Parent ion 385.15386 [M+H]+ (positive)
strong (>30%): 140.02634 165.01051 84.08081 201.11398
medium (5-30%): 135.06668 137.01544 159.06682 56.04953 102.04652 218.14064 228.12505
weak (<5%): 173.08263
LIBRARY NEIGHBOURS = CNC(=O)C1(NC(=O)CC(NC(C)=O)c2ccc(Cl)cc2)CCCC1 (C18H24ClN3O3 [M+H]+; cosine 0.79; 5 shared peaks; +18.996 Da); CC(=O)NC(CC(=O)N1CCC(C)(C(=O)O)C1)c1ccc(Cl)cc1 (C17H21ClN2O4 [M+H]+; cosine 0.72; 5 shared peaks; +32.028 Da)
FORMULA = C19H21ClN6O
GROUPS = amide; aniline nitrogen; benzene ring; piperidine; pyrimidine; aryl chloride
SMILES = O=C(CNc1cccc(Cl)c1)NC1CCCN(c2ncnc3[nH]ccc23)C1
NAME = BTK IN-1
INSTRUMENT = Orbitrap ID-X
COLLISION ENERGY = 60% (normalized)
